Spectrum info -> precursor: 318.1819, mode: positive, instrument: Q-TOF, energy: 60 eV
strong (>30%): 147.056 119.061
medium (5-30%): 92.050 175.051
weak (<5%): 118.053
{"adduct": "[M+H]+", "precursor_ion": "C17H24N3O3+", "formula": "C17H23N3O3", "smiles": "CC(C)COC1CCN(C(=O)c2ccc3[nH]c(=O)n(C)c3c2)C1"}
